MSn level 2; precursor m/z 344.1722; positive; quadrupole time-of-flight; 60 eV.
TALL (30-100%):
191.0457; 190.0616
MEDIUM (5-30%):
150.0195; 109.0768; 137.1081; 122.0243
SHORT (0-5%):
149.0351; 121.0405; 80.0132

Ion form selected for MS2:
[M+H]+
Which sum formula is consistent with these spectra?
C17H21N5O3
Deduced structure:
Cc1cc(C)n(CCCNC(=O)c2c(C)oc3ncn(C)c(=O)c23)n1
